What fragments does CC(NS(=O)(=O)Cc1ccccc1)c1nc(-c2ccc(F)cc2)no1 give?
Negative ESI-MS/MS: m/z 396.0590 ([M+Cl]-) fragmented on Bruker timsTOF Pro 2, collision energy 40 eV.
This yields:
major (30-100%): 104.9890; 196.0439. moderate (5-30%): 132.0829; 155.0171.
CCS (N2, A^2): 191.5
